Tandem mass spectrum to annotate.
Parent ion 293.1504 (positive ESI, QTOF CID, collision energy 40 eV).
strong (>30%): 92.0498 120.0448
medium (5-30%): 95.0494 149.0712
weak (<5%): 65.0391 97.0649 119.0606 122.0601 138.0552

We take [M+H]+, so the intact neutral weighs 293.1504 - 1.0073 = 292.1431 Da.
Mass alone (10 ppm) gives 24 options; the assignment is C15H20N2O4, error +2.8 ppm, RDBE 7.
Breaking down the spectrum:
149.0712 C8H9N2O+, loss of C7H12O3
120.0448 C7H6NO+, loss of C8H15NO3
95.0494 C6H7O+, loss of C9H14N2O3
92.0498 C6H6N+, loss of C9H15NO4
For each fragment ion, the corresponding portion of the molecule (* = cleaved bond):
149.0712 *CNC(=O)c1cnccc1C
120.0448 *C(=O)c1cnccc1C
95.0494 *C(*)C1CCOCC1
92.0498 *c1cnccc1C
The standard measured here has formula C15H20N2O4 and structure Cc1ccncc1C(=O)NCC(C(=O)O)C1CCOCC1.
